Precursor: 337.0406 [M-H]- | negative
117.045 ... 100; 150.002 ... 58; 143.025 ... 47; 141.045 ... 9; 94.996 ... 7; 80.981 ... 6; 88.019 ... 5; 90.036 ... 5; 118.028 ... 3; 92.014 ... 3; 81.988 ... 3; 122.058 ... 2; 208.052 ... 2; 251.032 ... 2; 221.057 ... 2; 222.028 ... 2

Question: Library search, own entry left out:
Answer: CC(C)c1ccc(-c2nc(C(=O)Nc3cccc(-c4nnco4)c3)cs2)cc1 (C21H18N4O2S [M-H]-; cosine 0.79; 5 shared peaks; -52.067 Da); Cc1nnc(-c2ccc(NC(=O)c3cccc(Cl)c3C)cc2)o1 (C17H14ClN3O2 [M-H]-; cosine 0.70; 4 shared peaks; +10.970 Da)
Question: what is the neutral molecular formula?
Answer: C16H10N4O3S
Question: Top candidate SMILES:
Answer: c1(C(=O)Nc2cccc(-c3nnco3)c2)csc(-c2ccoc2)n1
Question: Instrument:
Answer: Bruker timsTOF Pro 2
Question: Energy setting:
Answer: 60 eV
Question: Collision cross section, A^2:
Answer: 183.1
